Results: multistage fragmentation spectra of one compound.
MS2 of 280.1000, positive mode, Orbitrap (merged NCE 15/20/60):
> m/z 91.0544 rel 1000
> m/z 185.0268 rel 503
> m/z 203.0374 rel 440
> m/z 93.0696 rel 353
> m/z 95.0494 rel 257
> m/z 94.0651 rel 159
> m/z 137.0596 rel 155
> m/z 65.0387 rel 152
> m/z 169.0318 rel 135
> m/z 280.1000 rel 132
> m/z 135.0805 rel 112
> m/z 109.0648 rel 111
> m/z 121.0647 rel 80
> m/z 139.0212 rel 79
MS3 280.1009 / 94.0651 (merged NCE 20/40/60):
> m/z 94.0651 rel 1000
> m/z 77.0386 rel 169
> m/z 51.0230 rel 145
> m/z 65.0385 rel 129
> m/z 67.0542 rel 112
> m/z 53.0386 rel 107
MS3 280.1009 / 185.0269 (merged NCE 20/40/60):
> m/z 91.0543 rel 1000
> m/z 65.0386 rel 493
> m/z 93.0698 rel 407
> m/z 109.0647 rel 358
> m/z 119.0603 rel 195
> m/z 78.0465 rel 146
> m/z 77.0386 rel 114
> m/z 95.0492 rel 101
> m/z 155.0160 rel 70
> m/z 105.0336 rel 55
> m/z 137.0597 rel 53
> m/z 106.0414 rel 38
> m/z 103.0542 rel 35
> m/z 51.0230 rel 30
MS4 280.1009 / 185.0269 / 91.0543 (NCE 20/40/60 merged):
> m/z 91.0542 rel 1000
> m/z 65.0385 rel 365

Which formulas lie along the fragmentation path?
C14H18NO3S+, minus C8H10O3S gives C6H8N+
C14H18NO3S+, minus C6H9N gives C8H9O3S+, minus CH2O3S gives C7H7+
- Fragmented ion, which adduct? [M+H-H2O]+
- Empirical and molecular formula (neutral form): C14H19NO4S
- Best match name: 3-cyclopropyl-1-(2-methoxy-5-methylbenzenesulfonyl)azetidin-3-ol
- What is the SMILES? c1(OC)ccc(C)cc1S(=O)(=O)N1CC(O)(C2CC2)C1
